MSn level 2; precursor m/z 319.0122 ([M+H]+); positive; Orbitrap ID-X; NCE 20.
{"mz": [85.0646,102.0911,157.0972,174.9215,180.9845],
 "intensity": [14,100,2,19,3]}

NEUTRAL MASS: 318.0038
PRECURSOR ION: C11H16BrN2O2S+
FRAGMENTS: 174.9215 C5H4BrS+, 102.0911 C5H12NO+, 85.0646 C5H9O+
FORMULA: C11H15BrN2O2S
RDBE: 5
GROUPS: urea; thiophene; aryl bromide
SMILES: O=C(NCc1ccc(Br)s1)NCC1CCCO1
